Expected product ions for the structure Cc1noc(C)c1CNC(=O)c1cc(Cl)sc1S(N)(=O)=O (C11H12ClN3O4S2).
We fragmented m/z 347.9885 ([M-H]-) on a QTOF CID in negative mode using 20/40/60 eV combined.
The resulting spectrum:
m/z, Intensity, annotation
77.9647, 21, NO2S-
80.9798, 31, C4HS-
159.9537, 75, C4H2NO2S2-
195.9300, 64, C4H3ClNO2S2-
238.9361, 2, C5H4ClN2O3S2-
347.9887, 100, C11H11ClN3O4S2-
